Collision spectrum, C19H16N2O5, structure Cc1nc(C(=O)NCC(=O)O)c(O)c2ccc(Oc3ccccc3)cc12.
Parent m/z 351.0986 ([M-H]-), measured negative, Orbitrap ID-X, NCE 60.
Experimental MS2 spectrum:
41.9981:2 93.0344:4 112.0036:3 145.0291:3 145.0532:7 172.0404:25 173.0481:100 174.0565:2 201.0425:3 230.0703:3 250.0871:13
